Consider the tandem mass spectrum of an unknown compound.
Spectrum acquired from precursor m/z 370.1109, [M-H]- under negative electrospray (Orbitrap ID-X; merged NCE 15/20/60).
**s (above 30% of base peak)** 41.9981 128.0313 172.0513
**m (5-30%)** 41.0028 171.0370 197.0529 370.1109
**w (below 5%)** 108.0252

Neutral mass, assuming [M-H]-: 370.1109 + 1.0073 = 371.1182 Da.
Mass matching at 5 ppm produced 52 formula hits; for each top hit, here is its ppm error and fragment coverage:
C15H22ClN5O2S -0.3 ppm, 100%
C15H21F4NO3S +0.9 ppm, 100%
C13H18FN7O3S +1.6 ppm, 100%
C18H15F2N5O2 -3.2 ppm, 100%
Fragment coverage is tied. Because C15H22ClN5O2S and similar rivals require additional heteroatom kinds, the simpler C18H15F2N5O2 is chosen (-3.2 ppm; RDBE 13).
Top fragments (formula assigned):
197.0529 C9H7F2N2O-, loss of C9H7N3O
172.0513 C9H6N3O-, loss of C9H8F2N2O
171.0370 C7H5F2N2O-, loss of C11H9N3O
128.0313 C6H4F2N-, loss of C12H10N4O2
41.9981 CNO-, loss of C17H14F2N4O; cyanate
41.0028 C2HO-, loss of C16H13F2N5O
Explained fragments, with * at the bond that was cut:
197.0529 *CCNC(=O)Nc1ccc(F)cc1F
172.0513 *n1nc(-c2cccnc2)ccc1=O
171.0370 *NC(=O)Nc1ccc(F)cc1F
128.0313 *Nc1ccc(F)cc1F
The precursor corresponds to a C18H15F2N5O2 species with structure O=C(NCCn1nc(-c2cccnc2)ccc1=O)Nc1ccc(F)cc1F.
